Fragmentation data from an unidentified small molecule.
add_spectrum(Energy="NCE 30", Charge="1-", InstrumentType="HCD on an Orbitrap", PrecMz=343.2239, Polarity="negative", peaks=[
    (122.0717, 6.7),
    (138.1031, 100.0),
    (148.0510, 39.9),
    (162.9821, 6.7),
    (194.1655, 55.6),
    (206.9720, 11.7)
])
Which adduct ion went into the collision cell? [M-H]-
Suggest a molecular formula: C18H28N6O
SMILES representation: C(C)(C)(C)c1cc(NC(=O)NCc2ccnc(C)n2)n(C(C)(C)C)n1
